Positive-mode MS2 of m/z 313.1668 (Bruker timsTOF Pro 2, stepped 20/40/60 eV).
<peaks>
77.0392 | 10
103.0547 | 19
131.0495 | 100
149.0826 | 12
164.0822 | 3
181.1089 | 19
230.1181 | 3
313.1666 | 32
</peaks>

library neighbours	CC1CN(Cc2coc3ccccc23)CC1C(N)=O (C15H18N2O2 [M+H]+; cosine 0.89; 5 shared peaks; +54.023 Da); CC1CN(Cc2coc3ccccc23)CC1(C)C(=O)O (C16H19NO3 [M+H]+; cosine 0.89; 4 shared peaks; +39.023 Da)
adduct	[M+H]+
candidate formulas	C8H22FN8O2P (+2.5 ppm), C17H20N4O2 (+2.9 ppm), C12H21ClN8 (+5.6 ppm), C10H25FN6S2 (+9.3 ppm), C11H25ClN4O4 (+9.9 ppm); 31 CHNOPSFCl formulas within 10 ppm
formula	C17H20N4O2
fragments	230.1181 C14H16NO2+; 181.1089 C8H13N4O+; 164.0822 C8H10N3O+; 149.0826 C7H9N4+; 131.0495 C9H7O+; 103.0547 C8H7+; 77.0392 C6H5+
smiles	n1[nH]c(C2CC(OC)CN2Cc2coc3ccccc23)nc1C
name	5-[(2S,4R)-1-[(1-benzofuran-3-yl)methyl]-4-methoxypyrrolidin-2-yl]-3-methyl-1H-1,2,4-triazole
